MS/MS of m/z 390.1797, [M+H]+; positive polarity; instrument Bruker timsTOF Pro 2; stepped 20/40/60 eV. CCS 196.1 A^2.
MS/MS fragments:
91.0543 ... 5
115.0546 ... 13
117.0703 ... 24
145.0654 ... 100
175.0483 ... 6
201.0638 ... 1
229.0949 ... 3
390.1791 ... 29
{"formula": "C21H22F3N3O", "smiles": "O=C(NC1CCN(c2ccc(C(F)(F)F)cn2)CC1)c1ccc2c(c1)CCC2"}
